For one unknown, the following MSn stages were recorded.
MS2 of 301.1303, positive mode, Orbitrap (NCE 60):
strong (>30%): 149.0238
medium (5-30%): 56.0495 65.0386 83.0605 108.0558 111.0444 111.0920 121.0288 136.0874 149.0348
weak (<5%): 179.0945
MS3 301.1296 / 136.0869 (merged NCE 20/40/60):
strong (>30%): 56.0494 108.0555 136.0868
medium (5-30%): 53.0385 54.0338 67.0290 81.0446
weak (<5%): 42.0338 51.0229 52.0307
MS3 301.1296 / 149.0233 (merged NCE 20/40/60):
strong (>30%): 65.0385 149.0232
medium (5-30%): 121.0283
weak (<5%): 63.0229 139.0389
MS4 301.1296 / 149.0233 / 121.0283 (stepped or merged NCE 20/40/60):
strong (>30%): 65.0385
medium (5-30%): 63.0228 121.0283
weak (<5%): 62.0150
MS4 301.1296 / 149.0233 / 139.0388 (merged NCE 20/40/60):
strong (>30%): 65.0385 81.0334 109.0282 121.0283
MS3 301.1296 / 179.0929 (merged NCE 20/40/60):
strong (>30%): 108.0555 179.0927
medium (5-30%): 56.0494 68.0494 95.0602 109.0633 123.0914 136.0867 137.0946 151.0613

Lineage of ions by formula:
C15H17N4O3+, minus C8H7NO3 gives C7H10N3+
C15H17N4O3+, minus C7H12N4 gives C8H5O3+, minus CO gives C7H5O2+
C15H17N4O3+, minus C7H6O2 gives C8H11N4O+
{"adduct": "[M+H]+", "formula": "C15H16N4O3", "smiles": "CCn1cc(C=NNC(=O)c2ccc3c(c2)OCO3)c(C)n1"}
